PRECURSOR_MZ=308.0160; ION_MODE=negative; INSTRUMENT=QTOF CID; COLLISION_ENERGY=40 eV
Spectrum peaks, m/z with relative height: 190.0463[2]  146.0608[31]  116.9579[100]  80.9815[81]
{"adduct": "[M-H]-", "formula": "C14H12ClNO3S", "fragments": "146.0608 C9H8NO-; 116.9579 C4H2ClS-; 80.9815 C4HS-", "smiles": "Cc1cc(NC(=O)c2ccc(Cl)s2)cc(C(=O)O)c1C"}
